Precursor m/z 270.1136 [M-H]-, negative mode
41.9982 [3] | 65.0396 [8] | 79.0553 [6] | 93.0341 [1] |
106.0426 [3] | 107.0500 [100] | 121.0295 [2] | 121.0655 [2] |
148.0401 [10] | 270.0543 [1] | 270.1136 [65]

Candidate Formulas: C16H17NO3 (+0.1 ppm), C8H19ClFN5O2 (-0.9 ppm), C10H23Cl2N3O (-3.5 ppm); 13 CHNOPSFCl formulas within 5 ppm
Formula: C16H17NO3
Fragments: 148.0401 C8H6NO2-; 107.0500 C7H7O-; 79.0553 C6H7-; 65.0396 C5H5-; 41.9982 CNO-
Rdbe: 9
Smiles: COc1cccc(CNC(=O)Cc2cccc(O)c2)c1
Instrument: Orbitrap ID-X
Collision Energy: merged NCE 20/30/60
